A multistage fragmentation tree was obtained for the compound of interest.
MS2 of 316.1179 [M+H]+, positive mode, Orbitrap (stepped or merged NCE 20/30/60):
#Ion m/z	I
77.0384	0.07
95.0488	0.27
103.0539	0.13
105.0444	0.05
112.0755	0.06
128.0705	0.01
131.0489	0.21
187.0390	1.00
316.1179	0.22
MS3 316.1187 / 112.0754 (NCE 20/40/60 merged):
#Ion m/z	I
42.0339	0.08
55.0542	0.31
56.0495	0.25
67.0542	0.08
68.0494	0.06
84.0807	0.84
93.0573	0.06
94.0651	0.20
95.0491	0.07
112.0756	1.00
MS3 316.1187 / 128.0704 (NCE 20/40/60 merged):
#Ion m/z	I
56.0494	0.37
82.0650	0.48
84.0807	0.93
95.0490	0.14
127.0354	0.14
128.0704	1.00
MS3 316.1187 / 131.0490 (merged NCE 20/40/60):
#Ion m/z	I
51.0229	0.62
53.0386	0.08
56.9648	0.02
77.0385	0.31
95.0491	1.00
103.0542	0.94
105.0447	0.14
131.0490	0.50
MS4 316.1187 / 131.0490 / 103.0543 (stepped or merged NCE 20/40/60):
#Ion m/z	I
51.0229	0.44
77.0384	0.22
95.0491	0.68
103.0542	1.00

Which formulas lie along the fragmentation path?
C17H18NO5+, minus C11H8O4 gives C6H10NO+
C17H18NO5+, minus C11H8O3 gives C6H10NO2+
C17H18NO5+, minus C8H11NO4 gives C9H7O+, minus CO gives C8H7+
Q: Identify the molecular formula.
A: C17H17NO5
Q: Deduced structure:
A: O=C(O)C1CCN(C(=O)c2ccc(Oc3ccccc3)o2)CC1
